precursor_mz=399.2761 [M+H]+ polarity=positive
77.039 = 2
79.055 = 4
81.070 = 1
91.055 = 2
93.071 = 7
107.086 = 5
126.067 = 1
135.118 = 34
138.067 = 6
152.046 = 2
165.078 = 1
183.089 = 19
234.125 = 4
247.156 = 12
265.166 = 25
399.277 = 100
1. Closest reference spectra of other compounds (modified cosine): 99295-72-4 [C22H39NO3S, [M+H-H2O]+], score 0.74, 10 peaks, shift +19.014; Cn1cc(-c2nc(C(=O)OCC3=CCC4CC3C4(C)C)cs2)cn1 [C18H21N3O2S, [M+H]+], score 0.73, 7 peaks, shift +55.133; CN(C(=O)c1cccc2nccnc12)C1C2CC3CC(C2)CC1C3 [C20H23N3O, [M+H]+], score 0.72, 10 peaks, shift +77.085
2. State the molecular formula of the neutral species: C23H34N4O2
3. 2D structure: CN(C(=O)c1cnn(CC(=O)NC2CCCCC2)c1)C1C2CC3CC(C2)CC1C3
4. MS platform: Bruker timsTOF Pro 2
5. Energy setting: 20/40/60 eV combined
6. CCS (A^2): 206.5
